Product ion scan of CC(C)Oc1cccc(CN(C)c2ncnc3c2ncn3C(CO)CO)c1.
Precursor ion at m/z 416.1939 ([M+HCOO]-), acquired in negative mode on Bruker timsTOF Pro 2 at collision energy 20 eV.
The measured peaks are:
-----
- {296.1513, 100} = C16H18N5O-
- {370.1884, 39} = C19H24N5O3-
- {322.1653, 12}
- {416.1952, 7}
-----
